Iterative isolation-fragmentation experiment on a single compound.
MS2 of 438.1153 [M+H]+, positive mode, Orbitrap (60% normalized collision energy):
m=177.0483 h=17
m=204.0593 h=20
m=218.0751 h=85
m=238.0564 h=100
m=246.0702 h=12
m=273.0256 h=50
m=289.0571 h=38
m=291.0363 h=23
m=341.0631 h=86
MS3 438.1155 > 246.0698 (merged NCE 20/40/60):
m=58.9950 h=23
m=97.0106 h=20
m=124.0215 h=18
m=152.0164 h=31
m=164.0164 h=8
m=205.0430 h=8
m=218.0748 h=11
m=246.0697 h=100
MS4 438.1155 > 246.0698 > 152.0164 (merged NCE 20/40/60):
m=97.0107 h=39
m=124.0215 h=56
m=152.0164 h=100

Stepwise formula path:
C22H21ClN5OS+ -(C10H9ClN2)-> C12H12N3OS+
{"formula": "C22H20ClN5OS", "smiles": "C#CCNC(=O)CC1N=C(c2ccc(Cl)cc2)c2c(sc(C)c2C)-n2c(C)nnc21", "name": "(+)-JQ1 PA"}
